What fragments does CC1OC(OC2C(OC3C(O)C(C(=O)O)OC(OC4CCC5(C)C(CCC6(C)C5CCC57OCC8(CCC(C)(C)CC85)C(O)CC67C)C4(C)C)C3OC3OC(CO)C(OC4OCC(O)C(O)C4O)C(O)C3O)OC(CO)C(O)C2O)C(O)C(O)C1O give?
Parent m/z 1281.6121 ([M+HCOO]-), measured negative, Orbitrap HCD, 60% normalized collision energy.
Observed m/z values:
<peaks>
m/z 71.0134 | abundance 100
m/z 101.0241 | abundance 96
m/z 113.0242 | abundance 65
m/z 73.0291 | abundance 64
m/z 85.0291 | abundance 59
m/z 83.0134 | abundance 48
m/z 87.0085 | abundance 44
m/z 131.0345 | abundance 37
m/z 95.0136 | abundance 31
m/z 89.0242 | abundance 28
m/z 59.0135 | abundance 21
</peaks>
